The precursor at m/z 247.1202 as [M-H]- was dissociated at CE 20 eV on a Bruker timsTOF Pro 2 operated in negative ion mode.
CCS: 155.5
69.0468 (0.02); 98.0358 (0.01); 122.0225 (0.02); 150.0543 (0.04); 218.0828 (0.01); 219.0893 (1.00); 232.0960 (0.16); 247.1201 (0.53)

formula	C12H16N4O2
neutral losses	CH3 (a methyl radical) to 232.0960; C2H4 (ethylene) to 219.0893
smiles	CCn1ncnc1CNC(=O)c1c(C)coc1C
